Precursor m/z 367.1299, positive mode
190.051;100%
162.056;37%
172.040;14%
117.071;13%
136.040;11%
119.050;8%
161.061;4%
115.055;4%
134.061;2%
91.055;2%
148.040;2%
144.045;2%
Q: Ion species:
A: [M+H]+
Q: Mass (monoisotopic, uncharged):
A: 366.1216
Q: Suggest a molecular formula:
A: C20H18N2O5
Q: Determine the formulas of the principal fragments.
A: 190.051 C10H8NO3+; 172.040 C10H6NO2+; 162.056 C9H8NO2+; 161.061 C10H9O2+; 136.040 C7H6NO2+; 119.050 C8H7O+; 117.071 C9H9+; 115.055 C9H7+
Q: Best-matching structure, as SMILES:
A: C1Cc2c(cccc2C(=O)O)CN1C(=O)c1cccc2c1OC(C)C(=O)N2
Q: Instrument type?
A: Bruker timsTOF Pro 2
Q: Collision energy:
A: 40 eV
Q: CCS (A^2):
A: 186.5
